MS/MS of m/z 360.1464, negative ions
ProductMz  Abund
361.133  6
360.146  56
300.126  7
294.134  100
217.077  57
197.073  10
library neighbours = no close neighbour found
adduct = [M+HCOO]-
neutral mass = 315.1495
formula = C16H18FN5O
fragments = 300.126 C15H15FN5O-, 294.134 C16H16N5O-
rdbe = 10
smiles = Cn1cnnc1CC1(O)CCCN(c2ccc(C#N)cc2F)C1
name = 3-fluoro-4-{3-hydroxy-3-[(4-methyl-4H-1,2,4-triazol-3-yl)methyl]piperidin-1-yl}benzonitrile
instrument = Bruker timsTOF Pro 2
collision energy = 20 eV
ccs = 182.3
